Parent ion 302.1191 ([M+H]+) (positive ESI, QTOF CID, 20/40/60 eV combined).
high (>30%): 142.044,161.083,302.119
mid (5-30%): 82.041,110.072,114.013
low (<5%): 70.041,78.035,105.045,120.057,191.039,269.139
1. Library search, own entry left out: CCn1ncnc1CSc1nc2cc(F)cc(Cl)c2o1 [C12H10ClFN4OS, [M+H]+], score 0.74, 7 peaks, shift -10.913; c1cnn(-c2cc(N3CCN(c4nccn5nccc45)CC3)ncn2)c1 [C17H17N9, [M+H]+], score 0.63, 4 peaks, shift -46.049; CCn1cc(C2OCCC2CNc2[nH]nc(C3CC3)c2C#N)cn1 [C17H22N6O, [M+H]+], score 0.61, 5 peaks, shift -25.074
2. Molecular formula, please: C13H15N7S
3. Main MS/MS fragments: 161.083 C8H9N4+, 142.044 C5H8N3S+, 110.072 C5H8N3+
4. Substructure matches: thioether; pyridine
5. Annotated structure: CCn1ncnc1CSc1nnc(-c2cccnc2)n1C
